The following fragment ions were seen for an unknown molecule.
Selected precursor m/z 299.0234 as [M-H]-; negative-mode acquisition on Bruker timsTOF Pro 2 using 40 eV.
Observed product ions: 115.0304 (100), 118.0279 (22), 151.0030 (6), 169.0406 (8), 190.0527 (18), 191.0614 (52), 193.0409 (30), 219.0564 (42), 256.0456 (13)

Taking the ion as [M-H]-, the neutral mass is 299.0234 + 1.0073 = 300.0307 Da.
Taking C15H9ClN2O3 from the 72 candidates at 10 ppm (+1.7 ppm error, RDBE 12).
Top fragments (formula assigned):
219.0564 C14H7N2O-, loss of CHClO2
191.0614 C13H7N2-, loss of C2HClO3
115.0304 C7H3N2-, loss of C8H5ClO3
Correct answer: O=C(O)c1ccccc1-c1nc(-c2ccccc2Cl)no1 with formula C15H9ClN2O3
